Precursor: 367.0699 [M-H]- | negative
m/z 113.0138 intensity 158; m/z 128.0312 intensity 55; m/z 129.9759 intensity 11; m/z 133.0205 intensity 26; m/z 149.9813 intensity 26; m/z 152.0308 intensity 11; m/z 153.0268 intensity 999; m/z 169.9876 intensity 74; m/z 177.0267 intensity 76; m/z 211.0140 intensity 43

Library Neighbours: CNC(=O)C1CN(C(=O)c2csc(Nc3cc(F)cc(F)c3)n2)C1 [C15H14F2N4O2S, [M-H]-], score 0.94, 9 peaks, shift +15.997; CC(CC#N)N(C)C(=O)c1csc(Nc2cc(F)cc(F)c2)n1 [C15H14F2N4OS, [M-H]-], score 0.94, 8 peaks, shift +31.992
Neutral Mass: 368.0755
Candidate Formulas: C21H15F2O2P (-1.6 ppm), C17H12N4O6 (+4.1 ppm), C15H14F2N4O3S (+4.6 ppm), C13H24Cl2F2O3S (-5.3 ppm), C13H22FN2O3PS2 (-5.9 ppm); 155 CHNOPSFCl formulas within 10 ppm
Formula: C15H14F2N4O3S
Fragments: 211.0140 C9H5F2N2S-; 128.0312 C6H4F2N-
Smiles: NC(=O)C1CN(C(=O)c2csc(Nc3cc(F)cc(F)c3)n2)CCO1
Instrument: Bruker timsTOF Pro 2
Collision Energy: 60 eV
Ccs: 179.2
